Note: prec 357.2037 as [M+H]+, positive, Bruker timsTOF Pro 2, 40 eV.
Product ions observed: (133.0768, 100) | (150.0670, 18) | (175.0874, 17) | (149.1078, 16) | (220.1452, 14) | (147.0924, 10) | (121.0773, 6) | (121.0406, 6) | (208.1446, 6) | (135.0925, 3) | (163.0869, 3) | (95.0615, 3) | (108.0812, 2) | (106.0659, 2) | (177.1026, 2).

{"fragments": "220.1452 C12H18N3O+; 175.0874 C10H11N2O+; 150.0670 C7H8N3O+; 149.1078 C9H13N2+; 147.0924 C9H11N2+; 133.0768 C8H9N2+; 121.0773 C7H9N2+; 121.0406 C6H5N2O+", "formula": "C18H24N6O2", "smiles": "CCN1C(=O)CCC(CNC(=O)c2ccc(C)nn2)C1c1cnn(C)c1", "name": "N-{[(2S,3R)-1-ethyl-2-(1-methyl-1H-pyrazol-4-yl)-6-oxopiperidin-3-yl]methyl}-6-methylpyridazine-3-carboxamide"}
